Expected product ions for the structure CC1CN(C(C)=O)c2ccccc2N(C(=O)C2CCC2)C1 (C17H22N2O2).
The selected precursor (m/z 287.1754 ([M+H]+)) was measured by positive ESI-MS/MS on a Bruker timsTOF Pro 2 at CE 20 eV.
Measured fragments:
Large (> 30 %): 163.1234 [C10H15N2+]; 205.1341 [C12H17N2O+]
Medium (5–30 %): 245.1654 [C15H21N2O+]; 287.1761 [C17H23N2O2+]
CCS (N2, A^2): 162.6
